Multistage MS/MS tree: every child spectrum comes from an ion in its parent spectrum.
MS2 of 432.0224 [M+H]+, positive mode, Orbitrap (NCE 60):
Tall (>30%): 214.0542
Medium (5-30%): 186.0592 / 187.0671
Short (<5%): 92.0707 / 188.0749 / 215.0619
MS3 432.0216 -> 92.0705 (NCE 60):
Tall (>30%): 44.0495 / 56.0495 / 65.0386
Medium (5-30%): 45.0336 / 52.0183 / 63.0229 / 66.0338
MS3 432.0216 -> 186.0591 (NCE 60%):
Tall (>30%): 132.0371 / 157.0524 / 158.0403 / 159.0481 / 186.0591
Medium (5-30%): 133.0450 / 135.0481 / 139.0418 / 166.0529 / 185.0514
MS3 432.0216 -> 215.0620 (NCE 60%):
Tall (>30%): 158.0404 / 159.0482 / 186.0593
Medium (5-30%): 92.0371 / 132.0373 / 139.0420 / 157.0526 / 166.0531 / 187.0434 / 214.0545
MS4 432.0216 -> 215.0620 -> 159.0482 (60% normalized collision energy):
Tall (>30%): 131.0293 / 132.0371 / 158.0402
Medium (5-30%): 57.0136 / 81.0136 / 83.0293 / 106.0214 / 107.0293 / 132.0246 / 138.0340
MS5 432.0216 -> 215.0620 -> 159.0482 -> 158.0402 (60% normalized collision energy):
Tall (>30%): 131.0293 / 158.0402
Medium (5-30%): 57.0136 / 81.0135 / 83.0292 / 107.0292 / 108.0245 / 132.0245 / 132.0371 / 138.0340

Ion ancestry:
C15H16FIN3O3+ -(C12H6FIN2O)-> C3H10NO2+
C15H16FIN3O3+ -(C4H9INO3)-> C11H7FN2+
C15H16FIN3O3+ -(C3H8INO2)-> C12H8FN2O+
1. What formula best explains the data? C15H15FIN3O3
2. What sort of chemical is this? Organoheterocyclic compounds > Pyridines and derivatives > Pyridinecarboxylic acids and derivatives
3. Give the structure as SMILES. O=C(NCC(O)CO)c1ccncc1Nc1ccc(I)cc1F
4. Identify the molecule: Pimasertib
